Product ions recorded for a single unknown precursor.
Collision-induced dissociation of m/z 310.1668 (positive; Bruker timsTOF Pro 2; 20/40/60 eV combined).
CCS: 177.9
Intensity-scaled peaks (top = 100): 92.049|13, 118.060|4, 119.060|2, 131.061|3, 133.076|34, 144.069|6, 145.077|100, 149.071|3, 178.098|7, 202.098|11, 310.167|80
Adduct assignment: [M+H]+. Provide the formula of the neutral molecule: C17H19N5O. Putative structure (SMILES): Cc1cccn2c(CNc3cc(C(=O)N(C)C)ccn3)cnc12. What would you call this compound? N,N-dimethyl-2-[({8-methylimidazo[1,2-a]pyridin-3-yl}methyl)amino]pyridine-4-carboxamide.
